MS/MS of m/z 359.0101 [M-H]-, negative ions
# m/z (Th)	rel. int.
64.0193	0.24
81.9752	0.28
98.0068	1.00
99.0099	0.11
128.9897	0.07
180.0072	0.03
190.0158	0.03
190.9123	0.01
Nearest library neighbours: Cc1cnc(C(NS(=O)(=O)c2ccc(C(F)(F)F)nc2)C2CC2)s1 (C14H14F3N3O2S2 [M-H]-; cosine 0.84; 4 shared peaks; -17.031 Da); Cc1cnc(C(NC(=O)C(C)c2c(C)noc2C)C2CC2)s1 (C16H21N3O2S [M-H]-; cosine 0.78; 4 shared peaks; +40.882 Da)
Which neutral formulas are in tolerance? C16H9ClF4O3 (-0.7 ppm), C14H14ClFN2O2S2 (+1.3 ppm), C12H13N2O7PS (-2.0 ppm), C12H2F6N6O (-5.7 ppm), C9H12ClF2N4O5P (-7.8 ppm); 175 CHNOPSFCl formulas within 10 ppm
What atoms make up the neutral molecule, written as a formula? C14H14ClFN2O2S2
Fragment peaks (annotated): 180.0072 C6H8ClFNS-, 98.0068 C4H4NS-, 81.9752 C3NS-
RDBE: 8
Top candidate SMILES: Cc1cnc(C(NS(=O)(=O)c2ccc(F)c(Cl)c2)C2CC2)s1
Instrument: Bruker timsTOF Pro 2
Which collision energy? 60 eV
Collision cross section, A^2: 174.0
